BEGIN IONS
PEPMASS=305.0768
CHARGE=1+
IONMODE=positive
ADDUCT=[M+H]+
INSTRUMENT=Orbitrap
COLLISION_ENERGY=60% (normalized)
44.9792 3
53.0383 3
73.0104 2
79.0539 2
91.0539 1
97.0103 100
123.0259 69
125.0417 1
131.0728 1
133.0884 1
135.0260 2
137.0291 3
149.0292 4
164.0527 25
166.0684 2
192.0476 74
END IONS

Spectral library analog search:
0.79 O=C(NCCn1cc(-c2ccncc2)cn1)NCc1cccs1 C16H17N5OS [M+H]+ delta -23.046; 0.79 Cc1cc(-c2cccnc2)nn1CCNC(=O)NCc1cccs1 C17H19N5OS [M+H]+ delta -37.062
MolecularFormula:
C15H16N2OS2
Resolved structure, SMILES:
CCc1cc2c(cc(C(=O)NCc3cccs3)n2C)s1
Structure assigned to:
2-ETHYL-4-METHYL-N-[(THIOPHEN-2-YL)METHYL]-4H-THIENO[3,2-B]PYRROLE-5-CARBOXAMIDE
